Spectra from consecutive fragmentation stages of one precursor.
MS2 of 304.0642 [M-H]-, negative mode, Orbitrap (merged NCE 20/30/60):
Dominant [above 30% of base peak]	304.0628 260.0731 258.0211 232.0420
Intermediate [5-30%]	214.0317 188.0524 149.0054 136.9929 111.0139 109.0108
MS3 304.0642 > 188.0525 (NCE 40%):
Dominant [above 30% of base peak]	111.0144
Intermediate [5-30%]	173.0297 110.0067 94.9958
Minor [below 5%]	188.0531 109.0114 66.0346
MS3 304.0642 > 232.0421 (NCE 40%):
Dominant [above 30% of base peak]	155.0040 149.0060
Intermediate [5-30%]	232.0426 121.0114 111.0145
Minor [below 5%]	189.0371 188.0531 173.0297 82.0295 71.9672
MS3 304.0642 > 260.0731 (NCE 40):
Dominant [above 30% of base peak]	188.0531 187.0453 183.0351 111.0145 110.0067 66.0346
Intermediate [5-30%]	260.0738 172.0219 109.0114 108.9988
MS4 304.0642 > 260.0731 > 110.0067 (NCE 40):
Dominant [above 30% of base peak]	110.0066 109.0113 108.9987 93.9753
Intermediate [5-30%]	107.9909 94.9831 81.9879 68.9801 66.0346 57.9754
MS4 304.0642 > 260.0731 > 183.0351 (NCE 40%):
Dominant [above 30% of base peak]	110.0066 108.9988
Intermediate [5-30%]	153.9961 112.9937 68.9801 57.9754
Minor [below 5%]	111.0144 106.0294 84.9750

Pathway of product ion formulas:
C15H14NO4S- -(C4H4O4)-> C11H10NS-
C15H14NO4S- -(CO2)-> C14H14NO2S- -(C9H10O2)-> C5H4NS-
C15H14NO4S- -(CO2)-> C14H14NO2S- -(C6H5)-> C8H9NO2S-
formula: C15H15NO4S
smiles: CCOC(=O)c1c(C)[nH]c(=O)c(Sc2ccccc2)c1O
